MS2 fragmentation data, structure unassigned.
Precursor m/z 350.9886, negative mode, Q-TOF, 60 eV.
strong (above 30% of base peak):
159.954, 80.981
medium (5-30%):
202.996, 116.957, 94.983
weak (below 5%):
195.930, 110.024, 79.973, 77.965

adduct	[M-H]-
formula	C11H13ClN2O5S2
smiles	O=C(O)C1CC(=O)N(CCNS(=O)(=O)c2ccc(Cl)s2)C1
name	1-[2-(5-chlorothiophene-2-sulfonamido)ethyl]-5-oxopyrrolidine-3-carboxylic acid
